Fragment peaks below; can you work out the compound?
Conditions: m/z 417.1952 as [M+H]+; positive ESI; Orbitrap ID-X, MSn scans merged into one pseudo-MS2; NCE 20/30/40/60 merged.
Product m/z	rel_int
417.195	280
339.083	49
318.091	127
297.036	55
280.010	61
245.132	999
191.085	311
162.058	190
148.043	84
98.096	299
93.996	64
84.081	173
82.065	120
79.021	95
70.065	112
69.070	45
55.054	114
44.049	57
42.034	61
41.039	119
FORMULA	C21H28N4O3S
SMILES	O=S(=O)(N1CCCCCC1)N1CCC(COc2ccc(-c3ccccc3)nn2)C1
